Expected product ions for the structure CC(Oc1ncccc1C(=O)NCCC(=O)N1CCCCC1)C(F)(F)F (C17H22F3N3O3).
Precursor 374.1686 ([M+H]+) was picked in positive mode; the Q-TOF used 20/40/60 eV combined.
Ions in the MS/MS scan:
dominant, 30-100% at m/z 122.0242 [C6H4NO2+], 218.0429 [C9H7F3NO2+], 289.0799 [C12H12F3N2O3+].
intermediate, 5-30% at m/z 86.0965 [C5H12N+], 94.0291 [C5H4NO+], 140.1076 [C8H14NO+], 247.0692 [C10H10F3N2O2+], 374.1693 [C17H23F3N3O3+].
minor, 0-5% at m/z 198.0364 [C9H6F2NO2+].
CCS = 185.1
